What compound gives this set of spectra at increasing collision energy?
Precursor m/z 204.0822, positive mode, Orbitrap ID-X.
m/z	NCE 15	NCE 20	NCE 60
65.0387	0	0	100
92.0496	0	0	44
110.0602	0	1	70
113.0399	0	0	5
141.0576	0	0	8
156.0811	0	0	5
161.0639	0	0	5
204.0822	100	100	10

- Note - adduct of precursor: [M+H]+
- What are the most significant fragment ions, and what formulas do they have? 110.0602 C6H8NO+, 92.0496 C6H6N+
- Elemental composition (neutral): C12H10FNO
- Likely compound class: Pyridines and derivatives / Hydropyridines
- Proposed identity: Fluorofenidone
- Can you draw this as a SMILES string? Cc1ccc(=O)n(-c2cccc(F)c2)c1
